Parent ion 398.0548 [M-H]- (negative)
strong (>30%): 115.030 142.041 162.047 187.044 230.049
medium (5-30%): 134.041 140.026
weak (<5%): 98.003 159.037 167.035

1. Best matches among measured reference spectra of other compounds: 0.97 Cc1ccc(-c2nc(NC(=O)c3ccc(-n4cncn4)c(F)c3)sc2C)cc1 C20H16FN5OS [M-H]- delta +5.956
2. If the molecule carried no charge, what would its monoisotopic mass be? 399.0624
3. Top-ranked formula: C18H14FN5OS2
4. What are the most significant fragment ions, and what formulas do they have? 187.044 C9H4FN4-, 162.047 C8H5FN3-, 142.041 C8H4N3-
5. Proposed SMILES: Cc1ccc(-c2nc(NC(=O)c3ccc(-n4cncn4)c(F)c3)sc2C)s1
6. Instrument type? Bruker timsTOF Pro 2
7. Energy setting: 60 eV
8. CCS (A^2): 199.6
